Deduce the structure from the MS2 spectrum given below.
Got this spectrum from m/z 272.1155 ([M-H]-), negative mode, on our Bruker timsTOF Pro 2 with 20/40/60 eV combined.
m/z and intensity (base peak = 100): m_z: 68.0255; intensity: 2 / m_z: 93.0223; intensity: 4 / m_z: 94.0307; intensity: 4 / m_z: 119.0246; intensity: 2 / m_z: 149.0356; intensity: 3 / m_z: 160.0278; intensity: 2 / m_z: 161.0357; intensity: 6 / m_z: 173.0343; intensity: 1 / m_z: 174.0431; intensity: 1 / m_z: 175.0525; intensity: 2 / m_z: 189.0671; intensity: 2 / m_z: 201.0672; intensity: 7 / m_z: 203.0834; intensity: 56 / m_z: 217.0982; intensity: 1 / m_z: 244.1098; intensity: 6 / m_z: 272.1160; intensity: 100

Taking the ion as [M-H]-, the neutral mass is 272.1155 + 1.0073 = 273.1228 Da.
formula_candidates=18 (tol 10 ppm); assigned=C13H15N5O2; error=+0.7 ppm; rdbe=9
Working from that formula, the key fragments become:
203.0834 C11H11N2O2-, loss of C2H3N3
161.0357 C8H5N2O2-, loss of C5H9N3
94.0307 C5H4NO-, loss of C8H10N4O
Fragments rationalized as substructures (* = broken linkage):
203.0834 *CC1CCCN1C(=O)c1cncc(O)c1
161.0357 *CCN(*)C(=O)c1cncc(O)c1
94.0307 *c1cncc(O)c1
Formula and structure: C13H15N5O2; O=C(c1cncc(O)c1)N1CCCC1Cn1ccnn1
Without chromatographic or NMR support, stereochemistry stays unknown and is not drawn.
